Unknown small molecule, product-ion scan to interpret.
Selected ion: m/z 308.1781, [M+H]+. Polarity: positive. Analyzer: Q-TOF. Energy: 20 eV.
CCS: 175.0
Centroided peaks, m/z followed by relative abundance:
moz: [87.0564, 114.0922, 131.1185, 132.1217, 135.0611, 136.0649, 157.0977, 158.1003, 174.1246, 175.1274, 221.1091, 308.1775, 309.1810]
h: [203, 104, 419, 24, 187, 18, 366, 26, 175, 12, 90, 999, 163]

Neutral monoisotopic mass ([M+H]+): 308.1781 - 1.0073 = 307.1708 Da
19 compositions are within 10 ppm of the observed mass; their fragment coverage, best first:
C16H22FN3O2 +4.0 ppm, 76%
C11H25N5O3S +9.8 ppm, 67%
C13H26FN3O2S -7.0 ppm, 63%
C13H23F2N3O3 +0.2 ppm, 61%
Result: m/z 135.0611 explained (C9H8F+, C16H22FN3O2); not explained (C11H25N5O3S).
Fragment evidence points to C16H22FN3O2; deviation +4.0 ppm, 7 rings plus double bonds.
Annotated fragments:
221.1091 C12H14FN2O+, loss of morpholine (C4H9NO)
174.1246 C7H16N3O2+, loss of C9H7F
157.0977 C7H13N2O2+, loss of C9H10FN
135.0611 C9H8F+, loss of C7H15N3O2
131.1185 C6H15N2O+, loss of C10H8FNO
114.0922 C6H12NO+, loss of C10H11FN2O
87.0564 C3H7N2O+, loss of C13H16FNO
Bond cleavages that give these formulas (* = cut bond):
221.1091 *CCNC(=O)NC1CCc2cc(F)ccc21
174.1246 *NC(=O)NCCN1CCOCC1
157.0977 *C(=O)NCCN1CCOCC1
135.0611 *C1CCc2cc(F)ccc21
The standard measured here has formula C16H22FN3O2 and structure O=C(NCCN1CCOCC1)NC1CCc2cc(F)ccc21.
